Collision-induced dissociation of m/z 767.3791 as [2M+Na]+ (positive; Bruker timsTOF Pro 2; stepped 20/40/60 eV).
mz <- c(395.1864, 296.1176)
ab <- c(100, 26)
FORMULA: C20H25FN4O2
PRECURSOR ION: C40H50F2N8NaO4+
